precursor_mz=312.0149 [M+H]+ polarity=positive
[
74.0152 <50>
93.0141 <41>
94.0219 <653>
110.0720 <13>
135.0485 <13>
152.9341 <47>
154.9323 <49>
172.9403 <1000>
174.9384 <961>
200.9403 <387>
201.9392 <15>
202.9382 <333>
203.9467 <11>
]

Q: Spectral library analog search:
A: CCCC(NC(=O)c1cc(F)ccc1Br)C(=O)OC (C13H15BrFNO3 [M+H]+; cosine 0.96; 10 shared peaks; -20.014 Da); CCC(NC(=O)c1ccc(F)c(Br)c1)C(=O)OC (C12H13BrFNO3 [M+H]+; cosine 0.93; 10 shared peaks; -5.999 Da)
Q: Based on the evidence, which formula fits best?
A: C12H11BrFN3O
Q: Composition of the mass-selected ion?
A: C12H12BrFN3O+
Q: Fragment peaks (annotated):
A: 172.9403 C6H3BrF+; 94.0219 C6H3F+; 93.0141 C6H2F+
Q: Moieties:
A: amide, benzene ring, pyrazole, aryl fluoride, aryl bromide
Q: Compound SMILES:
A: CN(C(=O)c1ccc(F)c(Br)c1)c1cnn(C)c1
Q: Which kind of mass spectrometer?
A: Bruker timsTOF Pro 2
Q: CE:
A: 60 eV
Q: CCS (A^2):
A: 165.8
